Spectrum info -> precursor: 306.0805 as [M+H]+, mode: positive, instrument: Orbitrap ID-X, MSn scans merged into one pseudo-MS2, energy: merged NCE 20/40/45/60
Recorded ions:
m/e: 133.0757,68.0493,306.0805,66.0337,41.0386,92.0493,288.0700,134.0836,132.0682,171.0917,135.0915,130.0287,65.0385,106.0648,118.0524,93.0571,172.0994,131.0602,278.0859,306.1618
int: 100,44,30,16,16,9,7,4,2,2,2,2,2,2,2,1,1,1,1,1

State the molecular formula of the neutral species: C15H13ClFN3O. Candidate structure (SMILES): Cc1cc(C(=O)Nc2ccc(F)cc2Cl)nc(C2CC2)n1.
